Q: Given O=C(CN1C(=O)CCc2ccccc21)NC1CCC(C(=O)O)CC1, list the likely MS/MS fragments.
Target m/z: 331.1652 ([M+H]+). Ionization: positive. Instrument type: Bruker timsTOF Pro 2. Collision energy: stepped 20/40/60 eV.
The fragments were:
132.082(1.00) (C9H10N+);
188.070(0.54) (C11H10NO2+);
130.066(0.43) (C9H8N+);
117.058(0.31) (C8H7N+);
187.085(0.03)
